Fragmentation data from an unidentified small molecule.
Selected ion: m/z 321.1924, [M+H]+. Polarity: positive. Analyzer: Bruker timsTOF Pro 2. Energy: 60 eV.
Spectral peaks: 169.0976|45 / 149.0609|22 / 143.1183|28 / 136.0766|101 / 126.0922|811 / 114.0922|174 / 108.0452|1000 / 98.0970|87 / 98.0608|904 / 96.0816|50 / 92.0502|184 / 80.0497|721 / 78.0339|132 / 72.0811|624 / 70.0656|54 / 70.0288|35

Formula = C16H24N4O3
Smiles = CCOc1ncccc1CNC(=O)NCCC(=O)N1CCCC1
Name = 1-[(2-ethoxypyridin-3-yl)methyl]-3-[3-oxo-3-(pyrrolidin-1-yl)propyl]urea
